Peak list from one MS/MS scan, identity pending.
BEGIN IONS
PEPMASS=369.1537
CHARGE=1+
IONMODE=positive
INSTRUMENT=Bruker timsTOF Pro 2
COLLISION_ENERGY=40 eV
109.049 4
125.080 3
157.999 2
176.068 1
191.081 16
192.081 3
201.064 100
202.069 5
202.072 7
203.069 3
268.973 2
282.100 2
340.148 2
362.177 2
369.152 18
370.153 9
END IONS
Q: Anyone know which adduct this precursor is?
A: [M+Na]+
Q: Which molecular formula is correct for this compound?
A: C17H22N4O4
Q: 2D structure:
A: n1c(C2CC2)oc(C)c1C(=O)N1CC(N2CC(C(=O)NC)CC2=O)C1
Q: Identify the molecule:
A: 1-[1-(2-cyclopropyl-5-methyl-1,3-oxazole-4-carbonyl)azetidin-3-yl]-N-methyl-5-oxopyrrolidine-3-carboxamide
